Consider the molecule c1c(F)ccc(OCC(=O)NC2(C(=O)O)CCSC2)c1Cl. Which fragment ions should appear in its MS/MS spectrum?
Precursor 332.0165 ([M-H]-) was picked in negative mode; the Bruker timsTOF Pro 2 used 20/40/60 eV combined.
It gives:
(109.0098,7%) = C6H2FO-
(144.9866,100%) = C6H3ClFO-
(184.0341,3%) = C9H8ClFN-
(186.0232,6%) = C7H8NO3S-
(242.0392,30%) = C11H10ClFNO2-
(332.0163,6%) = C13H12ClFNO4S-
